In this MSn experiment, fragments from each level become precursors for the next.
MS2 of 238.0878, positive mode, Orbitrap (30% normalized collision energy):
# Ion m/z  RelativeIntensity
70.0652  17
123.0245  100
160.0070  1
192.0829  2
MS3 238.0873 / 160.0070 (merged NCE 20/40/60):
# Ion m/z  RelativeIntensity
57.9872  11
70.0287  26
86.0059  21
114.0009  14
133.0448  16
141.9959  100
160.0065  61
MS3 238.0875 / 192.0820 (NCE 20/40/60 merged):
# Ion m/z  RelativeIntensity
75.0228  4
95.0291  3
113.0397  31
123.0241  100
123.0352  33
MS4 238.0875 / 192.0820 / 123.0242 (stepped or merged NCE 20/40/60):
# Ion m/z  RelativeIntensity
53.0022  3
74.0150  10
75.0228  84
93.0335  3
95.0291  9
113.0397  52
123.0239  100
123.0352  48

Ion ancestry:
C12H13FNO3+, minus CH2O2 gives C11H11FNO+, minus C4H7N gives C7H4FO+
{"adduct": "[M+H]+", "formula": "C12H12FNO3", "smiles": "O=C(O)C1CCCN1C(=O)c1ccc(F)cc1"}
